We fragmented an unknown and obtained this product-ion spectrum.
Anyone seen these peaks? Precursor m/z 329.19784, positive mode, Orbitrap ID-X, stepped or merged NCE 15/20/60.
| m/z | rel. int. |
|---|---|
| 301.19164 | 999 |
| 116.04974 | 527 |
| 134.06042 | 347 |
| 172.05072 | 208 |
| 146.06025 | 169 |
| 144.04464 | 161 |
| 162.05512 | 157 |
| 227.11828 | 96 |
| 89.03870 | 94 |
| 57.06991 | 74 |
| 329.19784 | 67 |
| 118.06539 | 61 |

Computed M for [M+H]+: 329.19784 - 1.0073 = 328.1906
14 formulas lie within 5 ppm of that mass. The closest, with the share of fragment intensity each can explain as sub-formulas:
C11H24N10S -0.1 ppm, 61%
C10H26ClFN8O +1.1 ppm, 40%
C18H24N4O2 +1.9 ppm, 100%
C15H28ClF3N2 +3.8 ppm, 49%
Evidence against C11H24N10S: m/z 134.06042 is matched only by C8H8NO+ from C18H24N4O2.
The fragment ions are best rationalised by C18H24N4O2 (delta +1.9 ppm, RDBE 9).
Fragment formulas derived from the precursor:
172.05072 C9H6N3O+, loss of C9H19NO
146.06025 C9H8NO+, loss of C9H17N3O
144.04464 C9H6NO+, loss of C9H19N3O
134.06042 C8H8NO+, loss of C10H17N3O
116.04974 C8H6N+, loss of C10H19N3O2
89.03870 C7H5+, loss of C11H20N4O2
57.06991 C4H9+, loss of C14H16N4O2; butyl cation
Compound: CC(C)COC1CCN(C(=O)c2ccccc2-n2ccnn2)CC1; Formula: C18H24N4O2
